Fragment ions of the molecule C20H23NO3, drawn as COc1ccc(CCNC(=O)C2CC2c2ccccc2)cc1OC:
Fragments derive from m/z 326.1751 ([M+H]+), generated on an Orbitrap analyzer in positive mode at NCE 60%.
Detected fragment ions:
above 30% of base peak: 117.069 [C9H9+]; 145.064 [C10H9O+]; 150.067 [C9H10O2+]; 165.091 [C10H13O2+] | 5-30%: 105.070 [C8H9+]; 115.054 [C9H7+]; 127.054 [C10H7+]
